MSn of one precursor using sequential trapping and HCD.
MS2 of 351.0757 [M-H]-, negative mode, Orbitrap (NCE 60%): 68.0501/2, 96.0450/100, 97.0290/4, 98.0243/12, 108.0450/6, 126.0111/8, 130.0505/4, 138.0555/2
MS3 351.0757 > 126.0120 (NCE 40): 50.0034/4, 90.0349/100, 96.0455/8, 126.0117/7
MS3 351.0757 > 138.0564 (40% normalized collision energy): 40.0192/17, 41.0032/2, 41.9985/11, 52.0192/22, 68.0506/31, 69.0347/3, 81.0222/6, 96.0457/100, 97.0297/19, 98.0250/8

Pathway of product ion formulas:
C16H16ClN2O5- -(C10H11NO5)-> C6H5ClN-
C16H16ClN2O5- -(C9H8ClNO3)-> C7H8NO2-
FORMULA	C16H17ClN2O5
SMILES	O=C(NC1(C(=O)O)CCOC1)C1CC(=O)N(c2ccccc2Cl)C1
